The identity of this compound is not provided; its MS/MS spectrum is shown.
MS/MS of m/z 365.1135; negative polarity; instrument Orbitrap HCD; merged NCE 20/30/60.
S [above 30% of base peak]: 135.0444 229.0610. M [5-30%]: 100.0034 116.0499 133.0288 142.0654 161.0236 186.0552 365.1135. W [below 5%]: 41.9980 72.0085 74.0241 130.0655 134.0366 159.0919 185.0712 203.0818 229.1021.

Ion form [M-H]-; neutral M computed as 365.1135 + 1.0073 = 366.1208.
There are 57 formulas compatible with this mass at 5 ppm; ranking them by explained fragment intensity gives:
C15H19ClN6O3 +0.2 ppm, 100%
C14H19N6O4P +0.6 ppm, 100%
C20H18N2O5 -2.2 ppm, 100%
Fragment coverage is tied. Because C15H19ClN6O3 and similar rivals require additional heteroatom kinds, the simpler C20H18N2O5 is chosen (-2.2 ppm; RDBE 13).
Explained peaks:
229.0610 C12H9N2O3-, loss of C8H8O2
186.0552 C11H8NO2-, loss of C9H9NO3
161.0236 C9H5O3-, loss of C11H12N2O2
142.0654 C10H8N-, loss of C10H9NO5
135.0444 C8H7O2-, loss of C12H10N2O3
The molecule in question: N-Caffeoyltryptophan (C20H18N2O5), SMILES c1cc(O)c(O)cc1C=CC(=O)NC(Cc1c[nH]c2ccccc12)C(=O)O.
Taxonomic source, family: Rubiaceae
